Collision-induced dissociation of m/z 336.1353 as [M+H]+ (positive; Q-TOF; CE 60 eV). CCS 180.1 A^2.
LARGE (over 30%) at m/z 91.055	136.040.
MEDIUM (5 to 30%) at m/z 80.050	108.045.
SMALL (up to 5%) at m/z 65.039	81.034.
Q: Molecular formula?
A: C19H17N3O3
Q: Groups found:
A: amide; benzene ring; pyridine
Q: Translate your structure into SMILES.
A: c1(=O)[nH]c(C)ccc1C(=O)Nc1cccn(Cc2ccccc2)c1=O
Q: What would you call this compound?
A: N-(1-benzyl-2-oxo-1,2-dihydropyridin-3-yl)-6-methyl-2-oxo-1,2-dihydropyridine-3-carboxamide
